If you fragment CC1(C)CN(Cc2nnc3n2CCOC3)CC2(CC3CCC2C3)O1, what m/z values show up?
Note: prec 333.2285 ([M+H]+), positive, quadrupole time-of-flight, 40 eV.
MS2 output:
Large, > 30 %: 208.1706 [C13H22NO+]
Medium, 5–30 %: 98.0971 [C6H12N+], 107.0861 [C8H11+], 178.1598 [C12H20N+]
Small, ≤ 5 %: 79.0552 [C6H7+], 84.0819 [C5H10N+], 126.0669 [C5H8N3O+]
Ion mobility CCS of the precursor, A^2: 183.8
